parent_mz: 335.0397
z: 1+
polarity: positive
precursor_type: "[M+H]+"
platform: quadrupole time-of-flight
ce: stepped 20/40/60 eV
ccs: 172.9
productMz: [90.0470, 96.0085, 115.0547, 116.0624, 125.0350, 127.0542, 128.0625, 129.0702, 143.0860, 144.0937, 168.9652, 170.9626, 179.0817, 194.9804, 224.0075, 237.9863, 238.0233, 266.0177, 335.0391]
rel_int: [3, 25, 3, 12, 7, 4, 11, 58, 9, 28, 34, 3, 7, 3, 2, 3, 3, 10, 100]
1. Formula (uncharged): C15H15BrN2O2
2. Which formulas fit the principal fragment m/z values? 266.0177 C12H13BrNO+, 168.9652 C7H6Br+, 144.0937 C11H12+, 143.0860 C11H11+, 129.0702 C10H9+, 128.0625 C10H8+, 116.0624 C9H8+, 96.0085 C4H2NO2+
3. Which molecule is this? 4-(4-bromophenyl)-1-(1,2-oxazole-3-carbonyl)piperidine
4. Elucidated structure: O=C(c1ccon1)N1CCC(c2ccc(Br)cc2)CC1
